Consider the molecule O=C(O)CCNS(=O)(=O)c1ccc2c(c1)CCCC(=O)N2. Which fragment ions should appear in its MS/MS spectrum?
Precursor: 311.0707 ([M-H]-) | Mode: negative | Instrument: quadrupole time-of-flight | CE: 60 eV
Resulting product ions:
m/z: 175.0877 79.9803 239.0493 119.0617 77.9653 78.9729 158.0603 176.0715 159.0699 174.0798 116.0513 63.9616
Int.: 100 39 38 31 18 18 17 13 9 5 4 3
CCS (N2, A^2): 165.7
